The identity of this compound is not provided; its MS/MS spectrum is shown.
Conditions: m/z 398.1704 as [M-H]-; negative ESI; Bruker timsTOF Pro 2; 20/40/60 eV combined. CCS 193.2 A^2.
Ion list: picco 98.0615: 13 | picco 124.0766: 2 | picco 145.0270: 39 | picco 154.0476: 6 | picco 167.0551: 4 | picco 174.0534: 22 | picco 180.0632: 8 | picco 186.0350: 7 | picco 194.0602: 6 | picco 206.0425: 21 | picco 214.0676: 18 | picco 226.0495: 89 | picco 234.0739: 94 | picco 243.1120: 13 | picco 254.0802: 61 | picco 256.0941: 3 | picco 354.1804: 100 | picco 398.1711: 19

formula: C19H24F3N3O3
smiles: CN1CCN(c2ccc(C(F)(F)F)cc2CNC(=O)C2(C(=O)O)CCC2)CC1
